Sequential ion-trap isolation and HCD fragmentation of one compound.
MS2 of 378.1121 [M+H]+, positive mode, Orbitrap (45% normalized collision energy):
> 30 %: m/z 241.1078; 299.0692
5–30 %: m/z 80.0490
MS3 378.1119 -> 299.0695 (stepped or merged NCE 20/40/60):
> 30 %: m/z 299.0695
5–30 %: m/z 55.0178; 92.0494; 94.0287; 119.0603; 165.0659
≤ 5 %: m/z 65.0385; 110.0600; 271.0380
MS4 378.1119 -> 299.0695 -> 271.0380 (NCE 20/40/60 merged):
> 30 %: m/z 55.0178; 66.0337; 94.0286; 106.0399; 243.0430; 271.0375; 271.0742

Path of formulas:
C20H17ClN5O+ -(C5H5N)-> C15H12ClN4O+ -(C2H4)-> C13H8ClN4O+
formula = C20H16ClN5O
smiles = O=C1CCCC2=C1C(c1ccccc1Cl)N1NC(c3ccncc3)=NC1=N2
